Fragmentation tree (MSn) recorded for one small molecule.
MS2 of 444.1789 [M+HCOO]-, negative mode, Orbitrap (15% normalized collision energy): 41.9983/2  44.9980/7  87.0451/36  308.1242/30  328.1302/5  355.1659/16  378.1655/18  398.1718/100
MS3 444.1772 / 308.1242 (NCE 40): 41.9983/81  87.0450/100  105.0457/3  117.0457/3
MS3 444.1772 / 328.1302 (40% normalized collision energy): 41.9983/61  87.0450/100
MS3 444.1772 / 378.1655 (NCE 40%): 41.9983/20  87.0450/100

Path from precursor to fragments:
C19H27FN3O8-, minus C5H9FO3 gives C14H18N3O5-
C19H27FN3O8-, minus C2H9FO4 gives C17H18N3O4-
C19H27FN3O8-, minus CH3FO2 gives C18H24N3O6-
Molecular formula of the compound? C18H26FN3O6
Ontology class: Nucleosides, nucleotides, and analogues > Pyrimidine nucleosides > Pyrimidine 2-deoxyribonucleosides
SMILES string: CC(C)C(=O)OCC1OC(n2ccc(N)nc2=O)C(C)(F)C1OC(=O)C(C)C
Name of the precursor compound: Mericitabine
